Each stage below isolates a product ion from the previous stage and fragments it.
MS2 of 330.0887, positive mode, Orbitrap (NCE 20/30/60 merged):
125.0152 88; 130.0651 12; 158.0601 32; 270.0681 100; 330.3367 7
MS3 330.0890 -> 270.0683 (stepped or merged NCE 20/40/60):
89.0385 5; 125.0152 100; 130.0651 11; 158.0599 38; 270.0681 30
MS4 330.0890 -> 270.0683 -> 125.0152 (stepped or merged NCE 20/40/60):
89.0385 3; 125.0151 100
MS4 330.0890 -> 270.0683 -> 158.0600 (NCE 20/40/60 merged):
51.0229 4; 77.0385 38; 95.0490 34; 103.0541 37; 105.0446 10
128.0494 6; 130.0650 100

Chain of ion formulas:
C18H17ClNO3+ -(C2H4O2)-> C16H13ClNO+ -(C9H7NO)-> C7H6Cl+
C18H17ClNO3+ -(C2H4O2)-> C16H13ClNO+ -(C6H5Cl)-> C10H8NO+
1. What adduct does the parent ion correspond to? [M+H]+
2. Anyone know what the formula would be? C18H16ClNO3
3. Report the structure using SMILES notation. CC(=O)CC1(O)C(=O)N(Cc2ccccc2Cl)c2ccccc21
